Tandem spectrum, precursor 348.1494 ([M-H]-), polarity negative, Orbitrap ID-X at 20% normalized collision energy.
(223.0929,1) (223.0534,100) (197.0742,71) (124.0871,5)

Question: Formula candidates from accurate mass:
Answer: C11H24ClN9S (+0.8 ppm), C16H23N5O2S (-1.6 ppm), C11H23F4N5OS (+2.1 ppm), C12H26ClF2N3O4 (-3.8 ppm), C8H22ClF2N9O2 (+3.9 ppm); 26 CHNOPSFCl formulas within 5 ppm
Question: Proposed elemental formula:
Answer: C16H23N5O2S
Question: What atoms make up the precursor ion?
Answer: C16H22N5O2S-
Question: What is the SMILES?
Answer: CCCn1nccc1NC(=O)NC(CC)C(=O)NCc1cccs1
